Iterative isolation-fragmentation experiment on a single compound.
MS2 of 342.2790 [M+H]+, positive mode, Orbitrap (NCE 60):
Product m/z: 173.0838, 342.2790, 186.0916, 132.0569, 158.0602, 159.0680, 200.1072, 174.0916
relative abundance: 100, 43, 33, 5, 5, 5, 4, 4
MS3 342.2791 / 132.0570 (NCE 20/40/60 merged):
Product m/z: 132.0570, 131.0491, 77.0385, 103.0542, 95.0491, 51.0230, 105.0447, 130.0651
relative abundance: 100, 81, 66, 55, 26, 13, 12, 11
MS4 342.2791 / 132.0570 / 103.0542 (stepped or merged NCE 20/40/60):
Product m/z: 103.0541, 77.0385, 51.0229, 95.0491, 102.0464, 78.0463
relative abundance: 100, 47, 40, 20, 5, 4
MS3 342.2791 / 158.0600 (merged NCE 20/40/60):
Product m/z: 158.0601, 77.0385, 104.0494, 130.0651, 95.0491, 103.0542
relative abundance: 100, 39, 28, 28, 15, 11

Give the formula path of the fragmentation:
C23H36NO+, minus C13H28 gives C10H8NO+
Q: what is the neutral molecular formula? C23H35NO
Classification: Quinolones and derivatives
Which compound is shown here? Dihydroevocarpine
Proposed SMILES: CCCCCCCCCCCCCc1cc(=O)c2ccccc2n1C
